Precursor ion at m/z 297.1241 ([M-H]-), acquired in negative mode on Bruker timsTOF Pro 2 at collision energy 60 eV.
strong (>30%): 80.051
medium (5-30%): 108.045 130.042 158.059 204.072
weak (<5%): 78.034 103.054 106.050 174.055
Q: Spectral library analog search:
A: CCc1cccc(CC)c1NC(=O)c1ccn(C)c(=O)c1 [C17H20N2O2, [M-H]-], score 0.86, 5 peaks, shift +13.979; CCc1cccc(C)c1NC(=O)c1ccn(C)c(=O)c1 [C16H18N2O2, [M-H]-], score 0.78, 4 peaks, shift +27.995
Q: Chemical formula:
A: C17H18N2O3
Q: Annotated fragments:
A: 158.059 C10H8NO-; 130.042 C9H6O-; 80.051 C5H6N-
Q: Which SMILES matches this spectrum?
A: COC(=O)c1cccc2c1CCN(C(=O)c1c[nH]cc1C)C2
